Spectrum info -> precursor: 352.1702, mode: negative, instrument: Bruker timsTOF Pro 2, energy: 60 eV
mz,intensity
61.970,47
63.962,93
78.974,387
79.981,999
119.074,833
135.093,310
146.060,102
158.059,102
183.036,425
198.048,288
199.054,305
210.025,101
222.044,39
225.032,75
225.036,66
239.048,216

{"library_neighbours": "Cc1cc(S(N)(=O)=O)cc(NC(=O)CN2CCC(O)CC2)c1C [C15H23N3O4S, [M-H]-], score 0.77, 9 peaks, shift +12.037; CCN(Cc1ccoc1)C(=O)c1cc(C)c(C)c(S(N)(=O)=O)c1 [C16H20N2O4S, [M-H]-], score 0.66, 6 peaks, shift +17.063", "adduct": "[M-H]-", "candidate_formulas": "C17H27N3O3S (+0.5 ppm), C16H29ClFNO4 (+1.6 ppm), C11H25FN7O3P (+9.7 ppm); 42 CHNOPSFCl formulas within 10 ppm", "formula": "C17H27N3O3S", "smiles": "C1CCC(N(C)CC(=O)Nc2cc(S(N)(=O)=O)cc(C)c2C)CC1", "name": "2-[cyclohexyl(methyl)amino]-N-(2,3-dimethyl-5-sulfamoylphenyl)acetamide"}
